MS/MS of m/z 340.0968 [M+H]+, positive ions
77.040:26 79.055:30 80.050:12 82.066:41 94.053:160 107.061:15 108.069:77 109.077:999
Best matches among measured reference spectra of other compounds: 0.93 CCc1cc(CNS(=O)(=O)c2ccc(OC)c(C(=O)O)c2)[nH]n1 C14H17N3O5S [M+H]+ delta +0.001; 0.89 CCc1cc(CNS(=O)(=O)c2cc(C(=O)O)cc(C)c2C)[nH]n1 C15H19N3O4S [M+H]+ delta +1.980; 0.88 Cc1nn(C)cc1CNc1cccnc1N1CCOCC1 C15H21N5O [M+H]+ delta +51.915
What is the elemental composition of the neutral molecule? C14H17N3O5S
What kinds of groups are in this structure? carboxylic acid, methoxy, sulfonamide, benzene ring, pyrazole
Write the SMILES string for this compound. CCc1cc(CNS(=O)(=O)c2ccc(C(=O)O)c(OC)c2)[nH]n1
Instrument: Bruker timsTOF Pro 2
Collision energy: 60 eV
CCS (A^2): 181.4
